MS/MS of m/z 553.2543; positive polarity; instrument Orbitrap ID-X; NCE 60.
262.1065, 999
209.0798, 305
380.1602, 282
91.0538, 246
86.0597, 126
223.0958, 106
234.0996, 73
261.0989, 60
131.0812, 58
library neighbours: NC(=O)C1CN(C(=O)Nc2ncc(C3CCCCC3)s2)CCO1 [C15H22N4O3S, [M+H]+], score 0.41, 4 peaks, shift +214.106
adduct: [M+Na]+
formula: C30H30N10
diagnostic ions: 91.0538 = benzyl/tropylium
smiles: c1ccc(Cn2cc(CN(Cc3cn(Cc4ccccc4)nn3)Cc3cn(Cc4ccccc4)nn3)nn2)cc1
